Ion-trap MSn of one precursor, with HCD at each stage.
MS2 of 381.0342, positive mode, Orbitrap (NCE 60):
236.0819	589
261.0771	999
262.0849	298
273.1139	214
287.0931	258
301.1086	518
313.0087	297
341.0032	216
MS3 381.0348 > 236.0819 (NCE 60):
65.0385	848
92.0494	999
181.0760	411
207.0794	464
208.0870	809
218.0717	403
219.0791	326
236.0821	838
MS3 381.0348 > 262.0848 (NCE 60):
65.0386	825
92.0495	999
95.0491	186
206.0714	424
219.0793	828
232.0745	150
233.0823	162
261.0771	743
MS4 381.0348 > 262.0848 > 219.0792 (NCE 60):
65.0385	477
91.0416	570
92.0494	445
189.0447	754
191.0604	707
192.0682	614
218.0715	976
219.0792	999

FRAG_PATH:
C18H14BrN4O+ -(C3H4Br)-> C15H10N4O+ -(CHNO)-> C14H9N3+
ADDUCT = [M+H]+
FORMULA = C18H13BrN4O
SMILES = CC#CC(=O)Nc1ccc2ncnc(Nc3cccc(Br)c3)c2c1
